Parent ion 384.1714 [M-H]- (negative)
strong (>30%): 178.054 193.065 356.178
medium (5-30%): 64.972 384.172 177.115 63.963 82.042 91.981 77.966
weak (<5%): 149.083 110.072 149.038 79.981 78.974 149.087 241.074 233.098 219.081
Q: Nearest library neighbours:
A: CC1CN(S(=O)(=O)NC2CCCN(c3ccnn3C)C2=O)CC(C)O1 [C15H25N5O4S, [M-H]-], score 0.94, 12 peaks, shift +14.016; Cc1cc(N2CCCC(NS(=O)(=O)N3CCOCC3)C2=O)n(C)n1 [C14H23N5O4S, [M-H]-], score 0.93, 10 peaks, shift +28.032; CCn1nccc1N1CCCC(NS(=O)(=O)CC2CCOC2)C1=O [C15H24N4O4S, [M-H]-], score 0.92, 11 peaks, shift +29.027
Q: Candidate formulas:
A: C16H33ClNO5P (+0.5 ppm), C21H27ClF3N (+0.7 ppm), C16H27N5O4S (+0.8 ppm), C14H29FN3O6P (+2.3 ppm), C13H25F2N5O6 (+3.6 ppm); 75 CHNOPSFCl formulas within 10 ppm
Q: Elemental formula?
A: C16H27N5O4S
Q: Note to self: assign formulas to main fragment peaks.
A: 356.178 C15H26N5O3S-; 193.065 C6H13N2O3S-; 178.054 C6H12NO3S-; 177.115 C9H13N4-; 64.972 HO2S-
Q: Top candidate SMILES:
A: CCn1nccc1N1CCCC(NS(=O)(=O)N2CC(C)OC(C)C2)C1=O
Q: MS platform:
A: Bruker timsTOF Pro 2
Q: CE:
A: 40 eV
Q: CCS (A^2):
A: 189.6
